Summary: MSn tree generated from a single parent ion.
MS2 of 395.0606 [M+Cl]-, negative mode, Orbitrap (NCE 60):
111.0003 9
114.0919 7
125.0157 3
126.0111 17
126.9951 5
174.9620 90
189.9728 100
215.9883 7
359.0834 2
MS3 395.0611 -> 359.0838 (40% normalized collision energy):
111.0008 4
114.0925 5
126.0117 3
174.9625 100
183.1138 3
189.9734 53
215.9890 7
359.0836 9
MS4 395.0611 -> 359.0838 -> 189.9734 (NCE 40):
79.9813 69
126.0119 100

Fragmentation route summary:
C15H21Cl2N2O4S- -(ClH)-> C15H20ClN2O4S- -(C9H15NO2)-> C6H5ClNO2S-
1. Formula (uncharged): C15H21ClN2O4S
2. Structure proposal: CC(NS(=O)(=O)c1ccc(Cl)cc1)C(=O)NCC1(O)CCCC1
